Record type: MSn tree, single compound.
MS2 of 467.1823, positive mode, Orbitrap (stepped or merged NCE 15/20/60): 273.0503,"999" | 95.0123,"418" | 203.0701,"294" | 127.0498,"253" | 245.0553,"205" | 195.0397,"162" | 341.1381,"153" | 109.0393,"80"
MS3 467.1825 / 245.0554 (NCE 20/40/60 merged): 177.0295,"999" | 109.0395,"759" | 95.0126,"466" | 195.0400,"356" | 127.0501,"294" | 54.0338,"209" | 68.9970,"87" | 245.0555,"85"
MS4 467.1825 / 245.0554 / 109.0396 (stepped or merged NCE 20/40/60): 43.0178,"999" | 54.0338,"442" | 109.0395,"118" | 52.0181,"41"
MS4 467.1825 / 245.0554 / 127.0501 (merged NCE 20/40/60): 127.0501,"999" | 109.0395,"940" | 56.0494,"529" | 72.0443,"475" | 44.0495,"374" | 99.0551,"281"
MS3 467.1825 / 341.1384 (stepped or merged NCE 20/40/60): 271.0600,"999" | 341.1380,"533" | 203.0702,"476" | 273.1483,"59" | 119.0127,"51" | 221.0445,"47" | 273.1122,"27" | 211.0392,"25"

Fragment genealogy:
C25H27N2O7+, minus C13H18O3 gives C12H9N2O4+, minus C7H4O3 gives C5H5N2O+
C25H27N2O7+, minus C13H18O3 gives C12H9N2O4+, minus C7H2O2 gives C5H7N2O2+
C25H27N2O7+, minus C5H6N2O2 gives C20H21O5+
1. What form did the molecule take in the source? [M+H]+
2. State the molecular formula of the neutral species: C25H26N2O7
3. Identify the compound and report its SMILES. COc1cc(C2C(C(=O)c3ccco3)=C(O)C(=O)N2c2cc(C)on2)ccc1OCCC(C)C
